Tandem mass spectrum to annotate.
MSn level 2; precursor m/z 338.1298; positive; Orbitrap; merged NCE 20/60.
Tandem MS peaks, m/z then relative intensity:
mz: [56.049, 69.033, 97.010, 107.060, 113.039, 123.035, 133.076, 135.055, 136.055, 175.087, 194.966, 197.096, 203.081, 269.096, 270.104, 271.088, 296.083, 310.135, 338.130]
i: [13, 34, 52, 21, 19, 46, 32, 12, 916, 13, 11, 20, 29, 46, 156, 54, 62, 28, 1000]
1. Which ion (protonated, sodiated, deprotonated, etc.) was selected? [M+H]+
2. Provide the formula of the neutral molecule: C19H16FN3O2
3. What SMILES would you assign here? Cc1nc2ccc(NC(=O)C3CC3)cc2c(=O)n1-c1ccc(F)cc1
